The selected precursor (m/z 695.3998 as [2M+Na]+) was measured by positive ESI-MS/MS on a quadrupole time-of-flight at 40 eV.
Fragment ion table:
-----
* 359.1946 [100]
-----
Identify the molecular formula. C18H28N2O4
Note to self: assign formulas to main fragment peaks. 359.1946 C18H28N2NaO4+
